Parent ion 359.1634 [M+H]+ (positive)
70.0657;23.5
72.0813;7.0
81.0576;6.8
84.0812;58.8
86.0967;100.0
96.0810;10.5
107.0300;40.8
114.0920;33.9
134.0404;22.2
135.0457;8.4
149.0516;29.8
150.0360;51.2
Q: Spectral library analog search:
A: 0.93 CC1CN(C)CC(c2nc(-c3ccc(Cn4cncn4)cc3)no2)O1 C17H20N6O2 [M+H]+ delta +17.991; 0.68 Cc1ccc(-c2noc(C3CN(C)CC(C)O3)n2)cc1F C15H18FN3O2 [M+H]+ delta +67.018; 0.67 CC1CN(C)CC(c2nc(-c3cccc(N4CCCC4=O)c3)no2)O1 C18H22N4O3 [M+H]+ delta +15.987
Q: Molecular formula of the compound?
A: C17H19FN6O2
Q: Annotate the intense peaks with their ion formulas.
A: 149.0516 C8H6FN2+; 114.0920 C6H12NO+; 107.0300 C7H4F+; 86.0967 C5H12N+; 84.0812 C5H10N+
Q: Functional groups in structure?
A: tertiary amine, benzene ring, morpholine, aryl fluoride
Q: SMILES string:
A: CC1CN(C)CC(c2nc(-c3ccc(Cn4cncn4)c(F)c3)no2)O1
Q: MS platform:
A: Bruker timsTOF Pro 2
Q: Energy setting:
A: 60 eV
Q: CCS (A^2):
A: 201.2
